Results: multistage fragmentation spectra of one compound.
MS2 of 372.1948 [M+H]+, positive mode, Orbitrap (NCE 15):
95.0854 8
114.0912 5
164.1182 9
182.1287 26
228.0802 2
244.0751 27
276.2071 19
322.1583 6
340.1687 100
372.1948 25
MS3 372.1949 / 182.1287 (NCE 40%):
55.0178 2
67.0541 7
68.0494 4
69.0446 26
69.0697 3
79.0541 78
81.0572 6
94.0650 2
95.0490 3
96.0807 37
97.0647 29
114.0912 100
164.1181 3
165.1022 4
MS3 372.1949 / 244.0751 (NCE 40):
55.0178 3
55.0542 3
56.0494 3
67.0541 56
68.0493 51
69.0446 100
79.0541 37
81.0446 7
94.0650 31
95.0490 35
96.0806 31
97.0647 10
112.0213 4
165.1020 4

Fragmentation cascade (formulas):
C17H30N3O4S+, minus C8H14O3S gives C9H16N3O+
C17H30N3O4S+, minus C8H16O gives C9H14N3O3S+
Formula: C17H29N3O4S
Smiles: COC1(CS(=O)(=O)NC2CC(Cn3cccn3)CC2O)CCCCC1
